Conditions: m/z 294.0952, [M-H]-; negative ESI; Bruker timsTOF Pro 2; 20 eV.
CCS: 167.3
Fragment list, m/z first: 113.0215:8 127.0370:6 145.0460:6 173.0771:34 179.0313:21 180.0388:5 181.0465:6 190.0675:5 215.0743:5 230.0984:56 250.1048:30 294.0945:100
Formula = C15H15F2NO3
Smiles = O=C(O)CN(C(=O)C1CC1c1cc(F)ccc1F)C1CC1
